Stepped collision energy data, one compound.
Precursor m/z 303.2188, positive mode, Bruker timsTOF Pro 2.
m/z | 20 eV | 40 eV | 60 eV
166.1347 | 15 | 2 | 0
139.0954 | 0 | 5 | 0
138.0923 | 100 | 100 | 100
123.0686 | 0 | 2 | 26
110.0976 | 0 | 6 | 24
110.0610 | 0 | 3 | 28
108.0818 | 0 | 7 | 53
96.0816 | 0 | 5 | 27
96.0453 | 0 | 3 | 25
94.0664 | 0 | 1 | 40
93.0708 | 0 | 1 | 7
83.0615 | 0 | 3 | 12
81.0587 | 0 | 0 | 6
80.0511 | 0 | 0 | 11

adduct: [M+H]+
fragments: 166.1347 C9H16N3+; 138.0923 C8H12NO+; 110.0976 C7H12N+; 110.0610 C6H8NO+; 108.0818 C7H10N+; 96.0816 C6H10N+; 96.0453 C5H6NO+; 94.0664 C6H8N+
formula: C17H26N4O
smiles: Cc1nc(C(C)C)oc1CN1CCCCC1c1ccnn1C
